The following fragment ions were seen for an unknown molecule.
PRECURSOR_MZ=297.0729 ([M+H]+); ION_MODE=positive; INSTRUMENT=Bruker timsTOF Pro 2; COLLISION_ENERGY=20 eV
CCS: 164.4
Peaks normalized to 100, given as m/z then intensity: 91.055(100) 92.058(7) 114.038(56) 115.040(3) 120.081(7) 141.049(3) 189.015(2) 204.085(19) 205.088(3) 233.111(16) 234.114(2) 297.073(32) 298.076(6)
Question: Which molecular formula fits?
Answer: C13H16N2O2S2
Question: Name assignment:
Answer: N-[2-(5-methyl-1,3-thiazol-2-yl)ethyl]-1-phenylmethanesulfonamide
Question: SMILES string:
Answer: Cc1cnc(CCNS(=O)(=O)Cc2ccccc2)s1
